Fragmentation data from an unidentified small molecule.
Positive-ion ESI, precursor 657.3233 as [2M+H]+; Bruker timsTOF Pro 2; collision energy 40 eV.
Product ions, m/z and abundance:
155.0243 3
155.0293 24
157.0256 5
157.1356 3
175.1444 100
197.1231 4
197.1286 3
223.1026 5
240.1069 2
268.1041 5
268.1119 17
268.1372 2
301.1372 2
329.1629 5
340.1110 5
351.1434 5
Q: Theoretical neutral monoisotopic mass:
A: 328.1569
Q: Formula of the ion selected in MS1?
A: C28H49N8O6S2+
Q: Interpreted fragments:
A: 329.1629 C14H25N4O3S+; 175.1444 C8H19N2O2+
Q: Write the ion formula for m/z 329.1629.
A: C14H25N4O3S+
Q: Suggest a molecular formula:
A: C14H24N4O3S
Q: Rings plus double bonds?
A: 5
Q: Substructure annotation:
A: amide; alcohol; urea; thiazole
Q: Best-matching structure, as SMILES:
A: Cc1nc(NC(=O)NC(CC(C)C)C(=O)NCCO)sc1C
Q: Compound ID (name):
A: (2S)-2-{[(4,5-dimethyl-1,3-thiazol-2-yl)carbamoyl]amino}-N-(2-hydroxyethyl)-4-methylpentanamide
